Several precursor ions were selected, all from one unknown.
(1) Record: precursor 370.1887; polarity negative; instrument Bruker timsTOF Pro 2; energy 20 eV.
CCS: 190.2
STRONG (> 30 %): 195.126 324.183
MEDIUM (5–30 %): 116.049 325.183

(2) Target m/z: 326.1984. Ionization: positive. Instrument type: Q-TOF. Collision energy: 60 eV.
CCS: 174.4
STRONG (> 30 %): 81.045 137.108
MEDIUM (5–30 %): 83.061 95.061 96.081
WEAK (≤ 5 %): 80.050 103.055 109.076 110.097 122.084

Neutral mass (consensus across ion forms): 325.1905 from 370.1887 as [M+HCOO]-, 325.1911 from 326.1984 as [M+H]+
Predicted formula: C18H23N5O
Which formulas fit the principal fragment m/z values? from the [M+HCOO]- precursor, 324.183 C18H22N5O-; 195.126 C9H15N4O-; 116.049 C8H6N-
Name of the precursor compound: 1-[2-(3-cyanophenyl)ethyl]-3-{[1-(2-methylpropyl)-1H-imidazol-2-yl]methyl}urea
Which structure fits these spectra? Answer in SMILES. CC(C)Cn1ccnc1CNC(=O)NCCc1cccc(C#N)c1
